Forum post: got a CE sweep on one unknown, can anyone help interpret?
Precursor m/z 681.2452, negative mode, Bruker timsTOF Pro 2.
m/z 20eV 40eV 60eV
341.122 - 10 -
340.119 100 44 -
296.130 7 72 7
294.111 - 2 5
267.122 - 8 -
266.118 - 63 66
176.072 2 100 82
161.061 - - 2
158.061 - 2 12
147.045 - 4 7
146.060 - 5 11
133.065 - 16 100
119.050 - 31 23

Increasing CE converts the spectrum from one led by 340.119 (C19H18NO5-) to one led by 133.065 (C9H9O-).
1. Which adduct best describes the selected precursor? [2M-H]-
2. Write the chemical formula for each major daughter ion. 340.119 C19H18NO5-; 296.130 C18H18NO3-; 266.118 C17H16NO2-; 176.072 C10H10NO2-; 158.061 C10H8NO-; 146.060 C9H8NO-; 133.065 C9H9O-; 119.050 C8H7O-
3. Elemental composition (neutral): C19H19NO5
4. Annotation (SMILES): c1cccc2c1CC(C(=O)NCc1ccc(OC)c(C(=O)O)c1)CO2
